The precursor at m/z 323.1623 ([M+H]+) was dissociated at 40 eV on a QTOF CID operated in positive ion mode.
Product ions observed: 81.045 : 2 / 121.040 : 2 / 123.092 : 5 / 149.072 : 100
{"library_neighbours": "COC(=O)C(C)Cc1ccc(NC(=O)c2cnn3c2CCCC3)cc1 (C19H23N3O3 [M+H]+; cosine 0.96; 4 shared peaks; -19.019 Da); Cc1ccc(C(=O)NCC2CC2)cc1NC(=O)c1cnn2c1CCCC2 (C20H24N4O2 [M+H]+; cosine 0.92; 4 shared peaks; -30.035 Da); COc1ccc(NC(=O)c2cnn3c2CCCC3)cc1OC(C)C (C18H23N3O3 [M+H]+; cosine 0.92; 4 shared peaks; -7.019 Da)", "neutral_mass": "322.1542", "candidate_formulas": "C17H18N6O (+2.5 ppm), C14H24F2N2O2S (+7.4 ppm), C14H28ClN2O2P (-8.3 ppm); 39 CHNOPSFCl formulas within 10 ppm", "formula": "C17H18N6O", "fragments": "149.072 C8H9N2O+; 123.092 C7H11N2+", "smiles": "Cn1cnc(-c2cccc(NC(=O)c3cnn4c3CCCC4)c2)n1"}
